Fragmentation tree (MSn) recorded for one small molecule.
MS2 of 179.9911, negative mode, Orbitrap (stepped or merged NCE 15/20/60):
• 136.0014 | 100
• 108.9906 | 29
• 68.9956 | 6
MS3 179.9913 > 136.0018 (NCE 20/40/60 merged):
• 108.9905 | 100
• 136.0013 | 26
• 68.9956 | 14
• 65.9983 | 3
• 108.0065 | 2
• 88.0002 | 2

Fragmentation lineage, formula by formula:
C5HF3NO3- -(CO2)-> C4HF3NO-
adduct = [M-H]-
formula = C5H2F3NO3
smiles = O=C(O)c1ocnc1C(F)(F)F
